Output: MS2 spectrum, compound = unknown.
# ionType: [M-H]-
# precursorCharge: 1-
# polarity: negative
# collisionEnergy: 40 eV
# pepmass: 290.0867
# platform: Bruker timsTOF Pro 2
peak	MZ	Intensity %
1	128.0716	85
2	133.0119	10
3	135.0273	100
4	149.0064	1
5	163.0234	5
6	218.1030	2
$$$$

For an [M-H]- ion, the uncharged species has mass 290.0867 + 1.0073 = 291.0940 Da.
Tolerance 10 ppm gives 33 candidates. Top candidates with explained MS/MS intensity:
C12H18FNO4S -0.3 ppm, 100%
C9H16F3NO6 +3.5 ppm, 100%
C15H17NO3S +3.6 ppm, 100%
C8H17F3N3O3P -6.8 ppm, 100%
C15H17NO3S and C9H16F3NO6 explain the fragments about equally well. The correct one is C15H17NO3S (+3.6 ppm, RDBE 8).
Key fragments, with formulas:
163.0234 C9H7OS-, loss of C6H9NO2
135.0273 C8H7S-, loss of C7H9NO3
133.0119 C8H5S-, loss of C7H11NO3
128.0716 C6H10NO2-, loss of C9H6OS
Our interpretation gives 1-(2,3-dihydro-1-benzothiophene-3-carbonyl)piperidine-4-carboxylic acid (C15H17NO3S): S1CC(C(=O)N2CCC(C(=O)O)CC2)c2ccccc21
